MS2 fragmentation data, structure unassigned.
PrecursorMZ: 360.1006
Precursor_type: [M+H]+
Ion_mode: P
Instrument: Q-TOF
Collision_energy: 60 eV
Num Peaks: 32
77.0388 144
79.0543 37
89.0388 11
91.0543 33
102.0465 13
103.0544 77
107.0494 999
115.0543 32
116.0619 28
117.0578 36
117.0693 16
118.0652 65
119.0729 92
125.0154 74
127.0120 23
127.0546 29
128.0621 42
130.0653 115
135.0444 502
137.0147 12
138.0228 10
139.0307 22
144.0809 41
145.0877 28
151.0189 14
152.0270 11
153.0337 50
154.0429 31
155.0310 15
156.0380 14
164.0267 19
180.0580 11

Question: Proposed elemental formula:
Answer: C19H18ClNO4
Question: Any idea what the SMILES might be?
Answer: O=C(O)c1ccc(CC(=O)N2CCOC(c3cccc(Cl)c3)C2)cc1
